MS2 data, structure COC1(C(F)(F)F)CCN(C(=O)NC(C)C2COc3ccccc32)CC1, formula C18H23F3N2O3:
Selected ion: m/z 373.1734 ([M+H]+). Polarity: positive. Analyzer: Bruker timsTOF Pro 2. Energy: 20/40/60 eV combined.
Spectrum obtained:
- large: 184.095 [C7H13F3NO+] / 373.174 [C18H24F3N2O3+] / 210.074 [C8H11F3NO2+] / 152.069 [C6H9F3N+] / 91.055 [C7H7+] / 147.081 [C10H11O+] / 132.062 [C6H8F2N+]
- medium: 166.084 [C7H11F3N+] / 103.036 [C5H5F2+] / 119.086 [C9H11+]
